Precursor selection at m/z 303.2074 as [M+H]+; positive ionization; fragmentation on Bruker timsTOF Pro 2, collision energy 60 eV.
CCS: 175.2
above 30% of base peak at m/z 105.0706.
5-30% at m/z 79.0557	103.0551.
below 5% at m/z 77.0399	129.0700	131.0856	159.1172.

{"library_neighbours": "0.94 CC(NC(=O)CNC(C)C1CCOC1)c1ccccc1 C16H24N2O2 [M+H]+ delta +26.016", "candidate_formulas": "C15H27FN2O3 (-1.5 ppm), C18H26N2O2 (+2.3 ppm), C8H24F2N8O2 (+3.6 ppm), C11H23FN8O (+7.4 ppm), C15H30N2O2S (-8.9 ppm); 11 CHNOPSFCl formulas within 10 ppm", "formula": "C18H26N2O2", "fragments": "105.0706 C8H9+, 103.0551 C8H7+, 79.0557 C6H7+", "diagnostic_ions": "77.0399 = phenyl", "groups": "amide; benzene ring", "smiles": "Cc1cccc(C2(C(=O)NCC(C)(C)C(N)=O)CCCC2)c1"}
